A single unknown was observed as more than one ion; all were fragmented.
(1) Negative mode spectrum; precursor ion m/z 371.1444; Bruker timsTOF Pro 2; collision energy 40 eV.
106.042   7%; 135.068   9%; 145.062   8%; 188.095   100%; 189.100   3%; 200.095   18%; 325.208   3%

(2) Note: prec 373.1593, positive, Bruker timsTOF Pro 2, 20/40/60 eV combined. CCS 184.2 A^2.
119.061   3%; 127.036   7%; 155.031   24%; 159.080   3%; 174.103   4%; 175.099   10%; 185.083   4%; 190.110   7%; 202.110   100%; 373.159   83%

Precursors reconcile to 372.1517 from 371.1444 as [M-H]-; 372.1520 from 373.1593 as [M+H]+.
Molecular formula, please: C18H18F2N6O. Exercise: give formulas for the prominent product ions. from the [M+H]+ precursor, 155.031 C8H5F2O+; 127.036 C7H5F2+. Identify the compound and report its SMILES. CCc1nnc(C2CN(C(=O)c3cc(C)c(F)cc3F)Cc3c[nH]nc32)[nH]1.
